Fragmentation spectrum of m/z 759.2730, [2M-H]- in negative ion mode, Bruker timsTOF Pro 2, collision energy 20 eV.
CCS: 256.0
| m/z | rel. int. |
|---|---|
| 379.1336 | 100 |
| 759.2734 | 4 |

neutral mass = 380.1406
formula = C18H24N2O5S
fragments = 379.1336 C18H23N2O5S-
rdbe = 8
